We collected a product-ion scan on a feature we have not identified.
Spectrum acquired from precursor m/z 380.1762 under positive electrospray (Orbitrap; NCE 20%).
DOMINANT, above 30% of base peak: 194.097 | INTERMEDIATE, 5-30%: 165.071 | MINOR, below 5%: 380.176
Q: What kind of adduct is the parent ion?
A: [M+H]+
Q: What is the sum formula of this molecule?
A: C22H22FN3O2
Q: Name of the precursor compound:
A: droperidol
Q: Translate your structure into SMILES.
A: c12ccccc1n(C1=CCN(CCCC(=O)c3ccc(F)cc3)CC1)c(=O)[nH]2
